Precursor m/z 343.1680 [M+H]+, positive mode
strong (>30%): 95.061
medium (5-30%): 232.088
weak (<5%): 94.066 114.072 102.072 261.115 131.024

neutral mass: 342.1604
formula: C17H19FN6O
smiles: Cn1ccnc1CN1CC(F)CC1CNC(=O)c1ccc(C#N)cn1
instrument: Bruker timsTOF Pro 2
collision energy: 40 eV
ccs: 181.5
